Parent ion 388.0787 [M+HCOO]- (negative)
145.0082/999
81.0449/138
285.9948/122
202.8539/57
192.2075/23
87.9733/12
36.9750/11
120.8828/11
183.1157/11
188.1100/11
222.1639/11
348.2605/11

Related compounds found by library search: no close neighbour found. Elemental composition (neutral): C14H15F2N3O3S. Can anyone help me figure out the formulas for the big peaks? 145.0082 C4H5N2O2S-, 81.0449 C4H5N2-. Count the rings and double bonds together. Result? 8. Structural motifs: alcohol; sulfonamide; benzene ring; pyrrolidine; pyrazole; aryl fluoride. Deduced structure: Cn1nccc1S(=O)(=O)N1CC(O)CC1c1cc(F)ccc1F. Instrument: Bruker timsTOF Pro 2. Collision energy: 40 eV. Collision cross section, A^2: 174.5.
